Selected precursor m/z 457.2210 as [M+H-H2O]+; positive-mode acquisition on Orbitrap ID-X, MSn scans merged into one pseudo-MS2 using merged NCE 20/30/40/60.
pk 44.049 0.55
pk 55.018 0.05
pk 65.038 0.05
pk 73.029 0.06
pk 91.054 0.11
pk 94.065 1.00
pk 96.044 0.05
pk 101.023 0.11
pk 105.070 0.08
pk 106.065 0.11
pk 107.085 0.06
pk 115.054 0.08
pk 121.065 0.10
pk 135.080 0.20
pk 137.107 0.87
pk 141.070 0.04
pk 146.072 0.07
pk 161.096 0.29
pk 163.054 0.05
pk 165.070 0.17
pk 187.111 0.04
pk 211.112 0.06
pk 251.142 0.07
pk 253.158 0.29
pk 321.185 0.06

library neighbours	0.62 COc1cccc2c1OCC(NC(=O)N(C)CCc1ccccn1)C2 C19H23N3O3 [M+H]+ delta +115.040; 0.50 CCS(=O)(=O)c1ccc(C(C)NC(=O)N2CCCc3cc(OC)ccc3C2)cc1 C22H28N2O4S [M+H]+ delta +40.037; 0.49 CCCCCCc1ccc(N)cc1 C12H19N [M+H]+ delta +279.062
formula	C26H34O8
precursor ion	C26H33O7+
rdbe	10
class	Pregnane steroids
smiles	CC1CC2C(C(O)CC3(C)C2CCC3(O)C(=O)COC(=O)CCC(=O)O)C2(C)C=CC(=O)C=C12
name	Methylprednisolone hemisuccinate
